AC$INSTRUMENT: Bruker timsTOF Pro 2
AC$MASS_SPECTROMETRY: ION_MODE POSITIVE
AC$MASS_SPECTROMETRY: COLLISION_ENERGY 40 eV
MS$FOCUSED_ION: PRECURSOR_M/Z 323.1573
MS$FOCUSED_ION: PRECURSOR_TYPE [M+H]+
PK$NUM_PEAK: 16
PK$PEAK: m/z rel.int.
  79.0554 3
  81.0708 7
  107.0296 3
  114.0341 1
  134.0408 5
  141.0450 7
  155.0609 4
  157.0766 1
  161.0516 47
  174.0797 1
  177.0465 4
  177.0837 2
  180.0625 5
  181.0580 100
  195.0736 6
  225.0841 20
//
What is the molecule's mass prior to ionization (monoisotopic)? 322.1493
Give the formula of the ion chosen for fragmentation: C17H21F2N2O2+
Fragment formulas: 225.0841 C11H11F2N2O+; 195.0736 C10H9F2N2+; 181.0580 C9H7F2N2+; 141.0450 C9H5N2+; 81.0708 C6H9+
Any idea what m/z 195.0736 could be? C10H9F2N2+
The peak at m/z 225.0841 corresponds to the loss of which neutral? C6H10O
So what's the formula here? C17H20F2N2O2
Ring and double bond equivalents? 8
Contained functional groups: aniline nitrogen, nitrile, benzene ring
Compound: 2-(difluoromethyl)-6-{3,7-dioxa-10-azaspiro[5.6]dodecan-10-yl}benzonitrile
Write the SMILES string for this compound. N#Cc1c(C(F)F)cccc1N1CCOC2(CCOCC2)CC1
